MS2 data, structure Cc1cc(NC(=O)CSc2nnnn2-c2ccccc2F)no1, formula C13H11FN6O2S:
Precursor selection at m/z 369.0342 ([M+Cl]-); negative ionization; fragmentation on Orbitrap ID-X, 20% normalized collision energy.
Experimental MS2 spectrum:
(42.0094 : 62) (44.9978 : 3) (72.9751 : 10)[C2HOS-] (82.0296 : 3)[C4H4NO-] (135.0362 : 100) (242.0392 : 19) (270.0343 : 6) (290.0405 : 95) (333.0575 : 17)[C13H10FN6O2S-]
